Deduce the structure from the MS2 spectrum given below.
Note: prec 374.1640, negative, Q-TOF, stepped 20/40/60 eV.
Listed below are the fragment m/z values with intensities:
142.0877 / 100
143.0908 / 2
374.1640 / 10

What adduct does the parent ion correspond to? [M-H]-. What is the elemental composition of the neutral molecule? C18H22FN5O3. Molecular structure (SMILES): CC1CC(C(=O)O)CN(C(=O)NCc2ncn(Cc3cccc(F)c3)n2)C1.
